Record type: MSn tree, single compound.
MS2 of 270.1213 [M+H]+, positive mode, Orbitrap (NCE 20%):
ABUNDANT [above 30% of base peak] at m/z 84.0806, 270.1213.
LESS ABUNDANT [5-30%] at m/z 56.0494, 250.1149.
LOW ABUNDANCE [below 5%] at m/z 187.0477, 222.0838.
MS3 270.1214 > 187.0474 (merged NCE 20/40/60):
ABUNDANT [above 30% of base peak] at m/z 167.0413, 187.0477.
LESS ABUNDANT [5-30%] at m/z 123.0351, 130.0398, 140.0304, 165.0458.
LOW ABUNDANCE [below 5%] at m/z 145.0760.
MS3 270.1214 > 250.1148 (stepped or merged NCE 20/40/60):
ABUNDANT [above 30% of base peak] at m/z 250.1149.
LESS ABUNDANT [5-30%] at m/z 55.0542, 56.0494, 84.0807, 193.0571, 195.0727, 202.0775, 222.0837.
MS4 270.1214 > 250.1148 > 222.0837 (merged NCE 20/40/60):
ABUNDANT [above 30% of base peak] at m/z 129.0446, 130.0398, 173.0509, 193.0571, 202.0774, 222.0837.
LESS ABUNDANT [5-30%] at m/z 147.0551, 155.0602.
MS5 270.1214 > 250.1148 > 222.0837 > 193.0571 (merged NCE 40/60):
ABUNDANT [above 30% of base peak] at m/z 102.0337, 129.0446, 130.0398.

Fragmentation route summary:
C13H15F3N3+ -(C5H9N)-> C8H6F3N2+
C13H15F3N3+ -(FH)-> C13H14F2N3+ -(C2H4)-> C11H10F2N3+ -(CH3N)-> C10H7F2N2+
- Neutral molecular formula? C13H14F3N3
- Inferred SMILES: FC(F)(F)c1nc2ccccc2n1C1CCNCC1
